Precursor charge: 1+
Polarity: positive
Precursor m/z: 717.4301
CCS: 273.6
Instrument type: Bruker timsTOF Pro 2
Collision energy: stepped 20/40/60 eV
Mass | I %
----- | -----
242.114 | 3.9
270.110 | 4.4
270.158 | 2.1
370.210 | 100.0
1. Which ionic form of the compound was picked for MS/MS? [2M+Na]+
2. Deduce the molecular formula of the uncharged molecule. C19H29N3O3
3. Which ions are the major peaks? 370.210 C19H29N3NaO3+; 270.110 C14H17NNaO3+
4. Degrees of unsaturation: 7
5. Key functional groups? amide; alcohol; tertiary amine; benzene ring; piperazine
6. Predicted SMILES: CC(C)C(O)C(=O)NC(Cc1ccccc1)C(=O)N1CCN(C)CC1
